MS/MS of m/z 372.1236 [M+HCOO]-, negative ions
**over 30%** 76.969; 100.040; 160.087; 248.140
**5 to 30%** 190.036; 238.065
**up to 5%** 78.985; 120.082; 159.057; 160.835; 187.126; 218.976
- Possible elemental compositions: C14H21N3O4S (+0.4 ppm), C12H23F2N3OS2 (+1.0 ppm), C18H13N7 (+6.6 ppm), C10H23ClN5O3P (+8.2 ppm); 51 CHNOPSFCl formulas within 10 ppm
- What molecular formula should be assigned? C14H21N3O4S
- Exercise: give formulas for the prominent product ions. 248.140 C13H18N3O2-, 100.040 C4H6NO2-, 76.969 CHO2S-
- Calc. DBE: 6
- Write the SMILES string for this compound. CN(c1cccc(CNC(=O)NC2(C)COC2)c1)S(C)(=O)=O
- Which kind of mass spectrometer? Bruker timsTOF Pro 2
- Collision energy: 40 eV
- CCS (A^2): 195.2
